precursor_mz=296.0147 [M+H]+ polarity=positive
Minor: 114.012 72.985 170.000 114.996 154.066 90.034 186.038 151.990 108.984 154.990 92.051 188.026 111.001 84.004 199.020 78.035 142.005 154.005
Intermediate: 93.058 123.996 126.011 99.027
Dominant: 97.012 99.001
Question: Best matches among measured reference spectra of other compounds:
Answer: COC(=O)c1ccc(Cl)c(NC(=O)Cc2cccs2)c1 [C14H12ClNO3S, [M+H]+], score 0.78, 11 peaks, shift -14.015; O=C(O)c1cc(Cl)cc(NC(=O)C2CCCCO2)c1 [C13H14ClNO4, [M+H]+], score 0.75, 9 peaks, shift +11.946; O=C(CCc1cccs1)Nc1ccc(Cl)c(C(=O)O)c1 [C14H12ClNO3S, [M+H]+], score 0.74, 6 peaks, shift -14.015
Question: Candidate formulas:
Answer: C5H12Cl2FN5O2S (+0.5 ppm), C7H9ClF3NO6 (+1.3 ppm), C13H10ClNO3S (+1.5 ppm), C12H7F2N3S2 (+8.4 ppm); 61 CHNOPSFCl formulas within 10 ppm
Question: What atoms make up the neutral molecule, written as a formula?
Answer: C13H10ClNO3S
Question: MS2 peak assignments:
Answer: 123.996 C6H3ClN+, 97.012 C5H5S+, 93.058 C6H7N+
Question: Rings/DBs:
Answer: 9
Question: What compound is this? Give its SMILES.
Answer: C(C(=O)Nc1cc(Cl)cc(C(=O)O)c1)c1cccs1
Question: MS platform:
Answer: Bruker timsTOF Pro 2
Question: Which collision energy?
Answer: 60 eV
Question: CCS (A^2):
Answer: 169.8
